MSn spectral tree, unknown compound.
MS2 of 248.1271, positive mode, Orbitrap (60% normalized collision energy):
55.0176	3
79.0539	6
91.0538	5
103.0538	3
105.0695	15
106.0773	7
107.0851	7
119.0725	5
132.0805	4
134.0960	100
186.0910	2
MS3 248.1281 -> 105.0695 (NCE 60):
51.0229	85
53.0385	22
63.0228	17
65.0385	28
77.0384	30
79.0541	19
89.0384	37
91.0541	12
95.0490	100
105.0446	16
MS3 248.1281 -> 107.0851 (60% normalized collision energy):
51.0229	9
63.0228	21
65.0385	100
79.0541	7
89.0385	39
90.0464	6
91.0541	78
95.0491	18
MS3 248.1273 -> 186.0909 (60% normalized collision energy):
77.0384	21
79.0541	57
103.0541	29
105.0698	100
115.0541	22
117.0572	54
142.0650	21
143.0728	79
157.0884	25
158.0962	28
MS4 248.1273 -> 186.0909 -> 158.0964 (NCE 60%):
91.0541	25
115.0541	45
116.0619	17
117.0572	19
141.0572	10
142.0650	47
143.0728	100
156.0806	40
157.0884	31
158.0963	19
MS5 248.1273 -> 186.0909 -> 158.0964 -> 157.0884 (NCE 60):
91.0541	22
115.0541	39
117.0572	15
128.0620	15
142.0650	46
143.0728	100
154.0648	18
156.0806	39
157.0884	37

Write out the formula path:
C14H18NO3+ -(C6H9NO3)-> C8H9+
C14H18NO3+ -(C6H7NO3)-> C8H11+
C14H18NO3+ -(C2H6O2)-> C12H12NO+ -(CO)-> C11H12N+ -(H)-> C11H11N+
ADDUCT: [M+H]+
FORMULA: C14H17NO3
SMILES: C1(C(=O)O)CCC(=O)N(c2ccc(C)c(C)c2)C1
